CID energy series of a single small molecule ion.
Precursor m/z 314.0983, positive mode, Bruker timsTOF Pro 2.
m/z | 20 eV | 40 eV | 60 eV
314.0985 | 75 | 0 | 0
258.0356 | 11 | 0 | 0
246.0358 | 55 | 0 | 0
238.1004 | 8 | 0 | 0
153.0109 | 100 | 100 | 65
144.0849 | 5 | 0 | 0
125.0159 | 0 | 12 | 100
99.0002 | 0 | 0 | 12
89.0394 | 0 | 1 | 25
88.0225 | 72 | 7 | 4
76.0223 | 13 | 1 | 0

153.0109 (C8H6ClO+) dominates at low energy and 125.0159 (C7H6Cl+) at high energy.
Question: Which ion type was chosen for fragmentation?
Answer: [M+H]+
Question: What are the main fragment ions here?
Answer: 258.0356 C11H13ClNO2S+, 246.0358 C10H13ClNO2S+, 153.0109 C8H6ClO+, 125.0159 C7H6Cl+, 89.0394 C7H5+, 88.0225 C3H6NS+, 76.0223 C2H6NS+
Question: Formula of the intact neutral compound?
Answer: C15H20ClNO2S
Question: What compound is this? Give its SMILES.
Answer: Cc1ccc(C(=O)N2CCS(=O)C(C)(C)CC2)c(Cl)c1
